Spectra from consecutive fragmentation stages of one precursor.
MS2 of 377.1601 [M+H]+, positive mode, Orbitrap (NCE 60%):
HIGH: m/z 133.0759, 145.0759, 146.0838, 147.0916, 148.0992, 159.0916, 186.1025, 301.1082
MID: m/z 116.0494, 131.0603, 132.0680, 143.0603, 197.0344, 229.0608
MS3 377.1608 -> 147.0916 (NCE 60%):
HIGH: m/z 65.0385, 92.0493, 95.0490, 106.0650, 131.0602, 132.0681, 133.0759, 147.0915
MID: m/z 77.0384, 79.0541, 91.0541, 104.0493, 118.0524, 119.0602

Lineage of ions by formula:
C21H21N4O3+ -(C12H10N2O3)-> C9H11N2+
Molecular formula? C21H20N4O3
Suggested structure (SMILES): COC(=O)c1cc(C(=O)N2CCN(C)c3ccccc32)n(-c2ccccc2)n1
